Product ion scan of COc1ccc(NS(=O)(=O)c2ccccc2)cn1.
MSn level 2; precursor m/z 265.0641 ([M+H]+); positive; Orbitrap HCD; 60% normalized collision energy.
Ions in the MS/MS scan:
msms <- data.frame(x = c(54.0336, 81.0444, 82.0284, 109.0393, 124.0627),
  y = c(4, 12, 15, 100, 11))
